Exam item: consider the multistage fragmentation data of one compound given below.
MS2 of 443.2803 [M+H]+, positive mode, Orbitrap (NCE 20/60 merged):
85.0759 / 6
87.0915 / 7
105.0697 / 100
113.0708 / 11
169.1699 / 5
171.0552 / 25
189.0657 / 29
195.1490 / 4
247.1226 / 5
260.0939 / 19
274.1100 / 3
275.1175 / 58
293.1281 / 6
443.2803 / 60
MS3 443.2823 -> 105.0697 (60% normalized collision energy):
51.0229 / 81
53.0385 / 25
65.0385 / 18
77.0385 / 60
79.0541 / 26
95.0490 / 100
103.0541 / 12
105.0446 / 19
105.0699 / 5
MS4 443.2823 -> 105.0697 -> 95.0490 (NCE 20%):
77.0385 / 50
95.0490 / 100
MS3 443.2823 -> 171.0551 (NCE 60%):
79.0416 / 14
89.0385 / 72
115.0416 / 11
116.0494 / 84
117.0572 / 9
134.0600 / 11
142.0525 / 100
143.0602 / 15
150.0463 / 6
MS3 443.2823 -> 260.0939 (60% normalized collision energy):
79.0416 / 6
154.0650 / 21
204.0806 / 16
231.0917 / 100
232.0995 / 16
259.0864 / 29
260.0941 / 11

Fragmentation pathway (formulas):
C28H35N4O+ -(C20H26N4O)-> C8H9+
C28H35N4O+ -(C18H28N2)-> C10H7N2O+
C28H35N4O+ -(C11H23N2)-> C17H12N2O+
FORMULA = C28H34N4O
NAME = 1-CYCLOHEXYL-4-{1-[(4-METHYLPHENYL)METHYL]-4-(PYRIDIN-4-YL)-1H-PYRROLE-2-CARBONYL}PIPERAZINE
SMILES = Cc1ccc(Cn2cc(-c3ccncc3)cc2C(=O)N2CCN(C3CCCCC3)CC2)cc1
